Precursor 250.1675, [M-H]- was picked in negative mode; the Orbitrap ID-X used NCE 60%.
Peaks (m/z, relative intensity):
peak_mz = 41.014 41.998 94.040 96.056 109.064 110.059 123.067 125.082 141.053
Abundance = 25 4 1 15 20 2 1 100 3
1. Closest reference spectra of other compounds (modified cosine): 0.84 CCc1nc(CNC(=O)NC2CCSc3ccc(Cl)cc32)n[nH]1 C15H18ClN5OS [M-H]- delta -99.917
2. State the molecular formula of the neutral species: C12H21N5O
3. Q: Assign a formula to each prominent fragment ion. 41.998 CNO-, 41.014 CHN2-
4. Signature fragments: 41.998 = cyanate
5. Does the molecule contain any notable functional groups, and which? urea
6. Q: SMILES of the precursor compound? CCc1n[nH]c(CNC(=O)NC2(C)CCCC2)n1
